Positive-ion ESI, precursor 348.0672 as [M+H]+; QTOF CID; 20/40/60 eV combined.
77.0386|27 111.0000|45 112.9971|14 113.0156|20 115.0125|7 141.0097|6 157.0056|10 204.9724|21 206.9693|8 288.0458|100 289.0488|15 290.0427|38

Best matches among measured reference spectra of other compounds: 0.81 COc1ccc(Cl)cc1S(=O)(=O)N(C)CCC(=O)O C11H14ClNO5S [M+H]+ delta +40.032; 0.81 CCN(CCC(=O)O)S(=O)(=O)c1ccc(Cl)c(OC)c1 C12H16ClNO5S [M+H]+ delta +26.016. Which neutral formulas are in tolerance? C14H18ClNO5S (+1.4 ppm), C8H13F3N5O5P (-2.1 ppm), C9H12F3N3O8 (+6.6 ppm); 103 CHNOPSFCl formulas within 10 ppm. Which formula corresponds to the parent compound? C14H18ClNO5S. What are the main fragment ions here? 288.0458 C12H15ClNO3S+, 111.0000 C6H4Cl+, 77.0386 C6H5+. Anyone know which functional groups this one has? ester, methoxy, sulfonamide, benzene ring, piperidine, aryl chloride. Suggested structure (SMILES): COC(=O)C1CCCCN1S(=O)(=O)c1cc(Cl)ccc1OC.
